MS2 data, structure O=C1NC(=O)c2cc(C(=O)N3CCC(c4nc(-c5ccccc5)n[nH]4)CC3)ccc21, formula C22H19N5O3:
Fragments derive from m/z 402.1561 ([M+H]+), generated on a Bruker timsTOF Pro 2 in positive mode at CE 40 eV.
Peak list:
over 30%: 174.019 [C9H4NO3+] | 5 to 30%: 103.018 [C7H3O+], 146.024 [C8H4NO2+], 227.130 [C13H15N4+], 402.156 [C22H20N5O3+] | up to 5%: 172.087 [C10H10N3+], 212.119 [C13H14N3+]
